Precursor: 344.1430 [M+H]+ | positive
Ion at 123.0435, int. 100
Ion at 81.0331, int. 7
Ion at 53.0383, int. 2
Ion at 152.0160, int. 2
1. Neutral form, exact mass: 343.1354
2. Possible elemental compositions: C18H21N3O2S (+0.8 ppm), C26H17N (-1.1 ppm), C17H26ClNO2S (-4.5 ppm); 29 CHNOPSFCl formulas within 5 ppm
3. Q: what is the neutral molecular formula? C18H21N3O2S
4. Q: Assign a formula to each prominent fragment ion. 123.0435 C7H7O2+; 81.0331 C5H5O+
5. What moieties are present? amide; furan; thiophene; pyrazole
6. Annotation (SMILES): Cc1cc(C)n(C(CNC(=O)c2cc(C)oc2C)c2cccs2)n1
7. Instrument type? Orbitrap ID-X
8. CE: 60% (normalized)
